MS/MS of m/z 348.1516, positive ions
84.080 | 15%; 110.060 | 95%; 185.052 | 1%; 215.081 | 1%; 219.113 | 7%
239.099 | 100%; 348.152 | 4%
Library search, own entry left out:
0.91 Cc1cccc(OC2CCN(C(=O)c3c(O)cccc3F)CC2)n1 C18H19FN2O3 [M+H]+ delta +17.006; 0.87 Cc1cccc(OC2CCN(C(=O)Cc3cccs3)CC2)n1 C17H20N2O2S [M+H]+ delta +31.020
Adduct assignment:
[M+H]+
Possible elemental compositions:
C18H19F2N3O2 (-0.6 ppm), C12H21N5O7 (+0.6 ppm), C13H20ClF2N7 (+1.9 ppm), C19H23FNO2P (-2.1 ppm), C11H16F3N9O (+3.8 ppm); 32 CHNOPSFCl formulas within 5 ppm
Best-fit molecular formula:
C18H19F2N3O2
Label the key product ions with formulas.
239.099 C12H13F2N2O+; 219.113 C12H15N2O2+; 110.060 C6H8NO+; 84.080 C5H10N+
Proposed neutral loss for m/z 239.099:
C6H7NO
Annotated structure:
Cc1cccc(OC2CCN(C(=O)Nc3c(F)cccc3F)CC2)n1
MS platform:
Orbitrap ID-X
Which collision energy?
20% (normalized)
